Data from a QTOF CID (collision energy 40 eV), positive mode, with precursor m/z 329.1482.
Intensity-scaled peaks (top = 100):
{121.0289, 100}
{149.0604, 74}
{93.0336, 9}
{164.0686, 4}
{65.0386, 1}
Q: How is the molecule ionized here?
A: [M+H]+
Q: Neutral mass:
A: 328.1399
Q: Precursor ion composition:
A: C16H20F3N2O2+
Q: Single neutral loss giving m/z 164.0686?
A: C9H11NO2
Q: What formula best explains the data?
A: C16H19F3N2O2
Q: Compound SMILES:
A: N(CC12CNCC1(C(F)(F)F)C2)C(=O)c1ccc(OCC)cc1
Q: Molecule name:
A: rac-4-ethoxy-N-{[(1R,5S)-5-(trifluoromethyl)-3-azabicyclo[3.1.0]hexan-1-yl]methyl}benzamide
